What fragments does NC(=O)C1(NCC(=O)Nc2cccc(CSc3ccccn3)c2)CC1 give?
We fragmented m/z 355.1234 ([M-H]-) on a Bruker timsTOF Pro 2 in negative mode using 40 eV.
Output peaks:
96.046 3
110.007 100
139.051 26
181.077 21
215.065 10
CCS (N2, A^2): 189.7
